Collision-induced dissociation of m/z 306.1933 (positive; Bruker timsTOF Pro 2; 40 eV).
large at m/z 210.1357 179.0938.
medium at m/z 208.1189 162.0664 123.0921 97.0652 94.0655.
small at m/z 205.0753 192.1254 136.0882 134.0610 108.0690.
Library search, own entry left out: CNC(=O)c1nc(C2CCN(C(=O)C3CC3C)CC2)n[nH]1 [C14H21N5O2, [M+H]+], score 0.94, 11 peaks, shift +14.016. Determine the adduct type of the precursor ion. [M+H]+. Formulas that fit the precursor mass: C15H23N5O2 (+2.8 ppm), C10H24ClN9 (+5.6 ppm), C12H27N5O2S (-8.3 ppm); 11 CHNOPSFCl formulas within 10 ppm. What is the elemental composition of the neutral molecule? C15H23N5O2. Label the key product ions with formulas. 210.1357 C9H16N5O+, 179.0938 C8H11N4O+, 162.0664 C8H8N3O+, 97.0652 C6H9O+, 94.0655 C6H8N+. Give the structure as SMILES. CNC(=O)c1nc(C2CCN(C(=O)C3CC3(C)C)CC2)n[nH]1. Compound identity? 3-{1-[(1S)-2,2-dimethylcyclopropanecarbonyl]piperidin-4-yl}-N-methyl-1H-1,2,4-triazole-5-carboxamide.
